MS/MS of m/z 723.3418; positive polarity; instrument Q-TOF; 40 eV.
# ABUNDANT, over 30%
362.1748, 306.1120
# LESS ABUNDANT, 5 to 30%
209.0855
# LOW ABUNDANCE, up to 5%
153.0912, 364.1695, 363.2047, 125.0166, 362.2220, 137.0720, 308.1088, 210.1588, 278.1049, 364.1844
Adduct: [2M+H]+
Formula: C18H24ClN5O
Fragments: 362.1748 C18H25ClN5O+, 306.1120 C14H17ClN5O+
Smiles: CC(C)(C)n1cc(C(=O)N2CCN(Cc3cccc(Cl)c3)CC2)nn1
